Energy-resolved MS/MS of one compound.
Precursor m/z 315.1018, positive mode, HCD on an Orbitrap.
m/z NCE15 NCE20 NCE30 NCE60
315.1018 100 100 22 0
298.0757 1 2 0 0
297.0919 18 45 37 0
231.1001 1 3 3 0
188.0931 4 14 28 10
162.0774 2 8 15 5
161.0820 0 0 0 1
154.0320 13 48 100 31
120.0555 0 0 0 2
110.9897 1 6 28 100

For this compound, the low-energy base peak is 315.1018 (C14H15N6OS+) and the high-energy base peak is 110.9897 (C5H3OS+).
Question: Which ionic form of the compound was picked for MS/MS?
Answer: [M+H]+
Question: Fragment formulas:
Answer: 297.0919 C14H13N6S+; 188.0931 C9H10N5+; 162.0774 C7H8N5+; 154.0320 C7H8NOS+; 110.9897 C5H3OS+
Question: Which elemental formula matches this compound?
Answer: C14H14N6OS
Question: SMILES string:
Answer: O=C(NCCNc1ccc(-n2cccn2)nn1)c1cccs1
